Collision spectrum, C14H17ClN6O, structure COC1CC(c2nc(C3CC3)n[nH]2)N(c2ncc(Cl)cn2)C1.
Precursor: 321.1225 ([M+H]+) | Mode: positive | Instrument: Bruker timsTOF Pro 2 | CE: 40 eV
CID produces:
30-100%: 180.033 [C8H7ClN3+], 154.017 [C6H5ClN3+], 186.043 [C7H9ClN3O+], 160.087 [C9H10N3+] | 5-30%: 156.033 [C6H7ClN3+], 212.059 [C9H11ClN3O+], 171.020, 110.071 [C5H8N3+], 112.991 [C4H2ClN2+], 130.017 [C4H5ClN3+]
CCS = 173.7
